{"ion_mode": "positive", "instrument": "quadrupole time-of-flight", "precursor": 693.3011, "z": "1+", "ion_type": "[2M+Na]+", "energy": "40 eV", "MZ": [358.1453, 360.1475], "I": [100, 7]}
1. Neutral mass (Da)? 335.1555
2. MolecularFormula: C18H25NO3S
3. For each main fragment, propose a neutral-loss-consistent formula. 358.1453 C18H25NNaO3S+
4. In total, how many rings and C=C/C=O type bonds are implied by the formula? 7
